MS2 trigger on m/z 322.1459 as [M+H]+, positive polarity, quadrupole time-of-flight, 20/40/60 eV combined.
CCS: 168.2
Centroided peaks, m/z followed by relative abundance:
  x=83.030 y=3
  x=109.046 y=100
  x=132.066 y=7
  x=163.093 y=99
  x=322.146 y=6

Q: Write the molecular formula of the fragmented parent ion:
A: C17H21FNO4+
Q: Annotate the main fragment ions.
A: 163.093 C11H12F+; 132.066 C5H10NO3+; 109.046 C7H6F+
Q: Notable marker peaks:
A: 109.046 = fluorobenzyl
Q: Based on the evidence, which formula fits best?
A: C17H20FNO4
Q: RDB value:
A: 8
Q: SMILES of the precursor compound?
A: O=C(O)C1CN(C(=O)C2(c3cccc(F)c3)CCCC2)CCO1
